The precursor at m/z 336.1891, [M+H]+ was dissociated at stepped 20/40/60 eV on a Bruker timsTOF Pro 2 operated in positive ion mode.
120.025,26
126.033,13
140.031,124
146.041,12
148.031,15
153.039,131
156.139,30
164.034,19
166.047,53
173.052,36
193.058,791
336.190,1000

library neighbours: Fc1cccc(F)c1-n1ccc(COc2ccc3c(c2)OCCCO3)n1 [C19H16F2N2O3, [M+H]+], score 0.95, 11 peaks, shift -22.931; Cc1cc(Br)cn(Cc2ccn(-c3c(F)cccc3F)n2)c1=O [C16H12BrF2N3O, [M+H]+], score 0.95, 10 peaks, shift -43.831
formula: C18H23F2N3O
smiles: CCC1(CO)CCN(Cc2ccn(-c3c(F)cccc3F)n2)CC1
